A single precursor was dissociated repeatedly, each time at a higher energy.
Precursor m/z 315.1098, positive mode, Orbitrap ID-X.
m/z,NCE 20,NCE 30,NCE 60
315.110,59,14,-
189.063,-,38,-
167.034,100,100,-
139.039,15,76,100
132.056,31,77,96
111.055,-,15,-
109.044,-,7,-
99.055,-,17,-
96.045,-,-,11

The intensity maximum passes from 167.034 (C8H7O4+) at low energy to 139.039 (C7H7O3+) at high energy.
{"adduct": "[M+H]+", "formula": "C15H14N4O4", "smiles": "Cc1cc(=O)c(OCC(=O)NCc2nnc3ccccn23)co1"}
